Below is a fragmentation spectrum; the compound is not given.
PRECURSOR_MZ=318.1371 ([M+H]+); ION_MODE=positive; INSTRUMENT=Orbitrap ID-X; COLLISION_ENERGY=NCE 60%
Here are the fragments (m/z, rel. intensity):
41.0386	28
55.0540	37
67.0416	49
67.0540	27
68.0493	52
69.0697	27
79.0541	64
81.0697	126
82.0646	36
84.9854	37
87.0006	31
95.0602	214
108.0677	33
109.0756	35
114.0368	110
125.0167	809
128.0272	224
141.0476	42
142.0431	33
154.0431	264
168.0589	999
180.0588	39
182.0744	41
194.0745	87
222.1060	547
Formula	C15H19N5OS
Groups	aniline nitrogen, piperidine, pyrimidine
Smiles	c1cnc(OCC2CCCN(c3nnc(C4CC4)s3)C2)nc1
